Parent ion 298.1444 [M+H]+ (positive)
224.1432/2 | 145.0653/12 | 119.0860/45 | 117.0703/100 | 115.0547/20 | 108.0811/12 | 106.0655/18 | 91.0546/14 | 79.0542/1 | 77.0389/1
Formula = C18H19NO3
Smiles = Cc1ccc(C)c(CC(=O)Nc2cccc(CC(=O)O)c2)c1
Instrument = Bruker timsTOF Pro 2
Collision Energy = 40 eV
Ccs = 171.8
